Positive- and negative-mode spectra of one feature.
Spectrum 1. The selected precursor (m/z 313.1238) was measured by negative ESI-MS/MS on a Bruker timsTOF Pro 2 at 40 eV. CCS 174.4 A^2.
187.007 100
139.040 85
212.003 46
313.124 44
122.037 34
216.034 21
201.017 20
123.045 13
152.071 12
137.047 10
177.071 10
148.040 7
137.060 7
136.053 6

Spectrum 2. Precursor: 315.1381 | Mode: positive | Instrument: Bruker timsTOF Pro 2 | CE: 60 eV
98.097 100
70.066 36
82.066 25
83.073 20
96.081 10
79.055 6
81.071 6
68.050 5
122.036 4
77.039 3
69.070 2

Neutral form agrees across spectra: 314.1311 from 313.1238 as [M-H]-, 314.1308 from 315.1381 as [M+H]+.
Q: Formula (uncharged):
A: C14H22N2O4S
Q: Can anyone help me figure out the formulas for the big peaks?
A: from the [M+H]+ precursor, 98.097 C6H12N+, 96.081 C6H10N+, 83.073 C5H9N+, 82.066 C5H8N+, 70.066 C4H8N+
Q: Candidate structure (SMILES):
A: COc1cc(OC)cc(S(=O)(=O)NC2CCCNC2C)c1
